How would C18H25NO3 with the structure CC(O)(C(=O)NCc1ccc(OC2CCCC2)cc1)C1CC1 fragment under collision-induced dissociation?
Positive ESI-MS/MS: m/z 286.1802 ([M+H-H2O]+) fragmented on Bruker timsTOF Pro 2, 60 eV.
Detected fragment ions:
77.0386 36 C6H5+
79.0544 7 C6H7+
107.0497 100 C7H7O+
